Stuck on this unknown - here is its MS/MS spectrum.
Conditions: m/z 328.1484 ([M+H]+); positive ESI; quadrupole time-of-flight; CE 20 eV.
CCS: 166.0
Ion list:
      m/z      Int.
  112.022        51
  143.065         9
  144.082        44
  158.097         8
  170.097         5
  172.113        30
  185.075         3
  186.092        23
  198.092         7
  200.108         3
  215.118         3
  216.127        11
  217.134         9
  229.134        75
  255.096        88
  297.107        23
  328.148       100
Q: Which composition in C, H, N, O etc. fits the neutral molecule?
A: C18H21N3OS
Q: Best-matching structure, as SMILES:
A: Cc1ncsc1CN(C)C(=O)CCc1c[nH]c2c(C)cccc12
